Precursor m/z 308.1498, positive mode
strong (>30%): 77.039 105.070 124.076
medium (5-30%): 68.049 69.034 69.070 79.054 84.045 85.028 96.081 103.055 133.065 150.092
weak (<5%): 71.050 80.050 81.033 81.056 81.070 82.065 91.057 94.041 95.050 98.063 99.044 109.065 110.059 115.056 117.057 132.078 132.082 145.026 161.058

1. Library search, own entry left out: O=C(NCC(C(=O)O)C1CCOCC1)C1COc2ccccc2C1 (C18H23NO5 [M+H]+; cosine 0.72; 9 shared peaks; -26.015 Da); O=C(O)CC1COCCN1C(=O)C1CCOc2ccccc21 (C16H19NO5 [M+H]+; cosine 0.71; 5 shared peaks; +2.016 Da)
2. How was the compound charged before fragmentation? [M+H]+
3. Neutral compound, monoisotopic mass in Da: 307.1420
4. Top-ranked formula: C16H21NO5
5. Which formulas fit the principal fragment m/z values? 133.065 C9H9O+; 124.076 C7H10NO+; 105.070 C8H9+; 96.081 C6H10N+; 77.039 C6H5+
6. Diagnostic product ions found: 77.039 = phenyl
7. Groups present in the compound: ester; amide; methoxy; benzene ring
8. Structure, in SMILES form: O=C(NC(C)(COc1ccccc1)C(=O)OC)C1CCOC1
9. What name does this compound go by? methyl 2-methyl-2-[(oxolan-3-yl)formamido]-3-phenoxypropanoate
10. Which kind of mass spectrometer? Bruker timsTOF Pro 2
11. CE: 60 eV
12. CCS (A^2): 169.0
